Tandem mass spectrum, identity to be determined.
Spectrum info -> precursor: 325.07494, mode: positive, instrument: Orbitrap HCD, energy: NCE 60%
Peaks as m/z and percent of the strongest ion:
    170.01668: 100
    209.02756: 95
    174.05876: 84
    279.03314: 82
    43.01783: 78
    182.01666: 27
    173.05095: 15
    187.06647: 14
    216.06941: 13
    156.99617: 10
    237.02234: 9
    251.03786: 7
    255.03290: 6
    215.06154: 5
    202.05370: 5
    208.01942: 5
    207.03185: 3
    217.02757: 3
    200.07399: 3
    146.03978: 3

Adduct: [M+H]+
exact_mass_neutral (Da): 324.0677
Determine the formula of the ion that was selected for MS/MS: C15H15ClFN2O3+
Give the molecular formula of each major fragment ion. 279.03314 C13H9ClFN2O2+, 237.02234 C11H7ClFN2O+, 216.06941 C12H9FN2O+, 209.02756 C10H7ClFN2+, 187.06647 C11H8FN2+, 174.05876 C10H7FN2+, 173.05095 C10H6FN2+, 43.01783 C2H3O+
How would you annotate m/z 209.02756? C10H7ClFN2+
Observed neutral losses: C2H6O (ethanol) to 279.03314; C4H8O2 (C4H8O2) to 237.02234
Determine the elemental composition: C15H14ClFN2O3
How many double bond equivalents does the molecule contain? 9
Which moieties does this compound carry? ester; ketone; benzene ring; pyrazole; aryl fluoride; aryl chloride
In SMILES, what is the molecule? CCOC(=O)c1nn(-c2ccc(F)cc2Cl)c(C)c1C(C)=O
